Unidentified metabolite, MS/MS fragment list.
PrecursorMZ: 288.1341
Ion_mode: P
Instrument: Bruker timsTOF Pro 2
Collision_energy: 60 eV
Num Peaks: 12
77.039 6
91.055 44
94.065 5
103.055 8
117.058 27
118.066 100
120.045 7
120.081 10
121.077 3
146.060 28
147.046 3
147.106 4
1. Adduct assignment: [M+H]+
2. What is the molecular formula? C15H17N3O3
3. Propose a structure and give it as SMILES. N1C(=O)CC(c2ccc(NC(=O)C3CCC3)cc2)NC1=O
4. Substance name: N-[4-(2,6-dioxo-1,3-diazinan-4-yl)phenyl]cyclobutanecarboxamide
